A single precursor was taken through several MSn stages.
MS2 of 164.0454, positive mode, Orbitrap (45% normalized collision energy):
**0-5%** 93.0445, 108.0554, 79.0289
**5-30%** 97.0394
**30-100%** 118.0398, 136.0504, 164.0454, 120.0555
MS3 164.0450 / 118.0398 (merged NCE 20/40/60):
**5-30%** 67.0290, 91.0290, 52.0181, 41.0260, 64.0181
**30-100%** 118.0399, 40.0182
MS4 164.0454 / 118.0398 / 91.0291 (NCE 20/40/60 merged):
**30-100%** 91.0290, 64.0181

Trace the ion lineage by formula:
C7H6N3O2+, minus CH2O2 gives C6H4N3+, minus CHN gives C5H3N2+
- So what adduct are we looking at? [M+H]+
- What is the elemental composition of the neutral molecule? C7H5N3O2
- Record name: IMIDAZO[1,2-A]PYRIMIDINE-6-CARBOXYLIC ACID
- Proposed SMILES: O=C(O)c1cnc2nccn2c1
